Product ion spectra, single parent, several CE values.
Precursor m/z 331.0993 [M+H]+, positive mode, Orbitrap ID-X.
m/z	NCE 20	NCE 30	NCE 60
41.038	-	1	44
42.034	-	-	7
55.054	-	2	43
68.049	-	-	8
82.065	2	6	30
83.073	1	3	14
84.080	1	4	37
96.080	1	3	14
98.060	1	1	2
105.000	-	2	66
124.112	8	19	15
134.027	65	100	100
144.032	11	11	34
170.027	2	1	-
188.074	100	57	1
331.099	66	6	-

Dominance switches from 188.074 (C8H14NO2S+) to 134.027 (C4H8NO2S+) across the collision energy range.
- For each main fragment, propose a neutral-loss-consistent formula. 188.074 C8H14NO2S+; 144.032 C5H7ClN3+; 134.027 C4H8NO2S+; 105.000 C3H5O2S+; 96.080 C6H10N+; 84.080 C5H10N+; 83.073 C5H9N+; 82.065 C5H8N+
- State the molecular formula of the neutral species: C13H19ClN4O2S
- Candidate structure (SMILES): CN(c1ncc(Cl)cn1)C1CCN(S(=O)(=O)C2CC2)CC1
